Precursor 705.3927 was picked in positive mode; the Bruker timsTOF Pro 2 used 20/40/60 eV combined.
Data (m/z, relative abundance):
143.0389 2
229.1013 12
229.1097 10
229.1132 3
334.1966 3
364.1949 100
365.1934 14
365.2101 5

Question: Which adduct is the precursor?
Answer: [2M+Na]+
Question: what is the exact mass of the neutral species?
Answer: 341.2027
Question: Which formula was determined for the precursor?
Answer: C32H50F4N10NaO2+
Question: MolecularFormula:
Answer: C16H25F2N5O
Question: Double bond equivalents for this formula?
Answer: 6
Question: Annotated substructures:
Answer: urea, piperidine
Question: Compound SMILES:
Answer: CC(C)c1nnc2n1CC(NC(=O)N1CCC(F)(F)C(C)C1)CC2
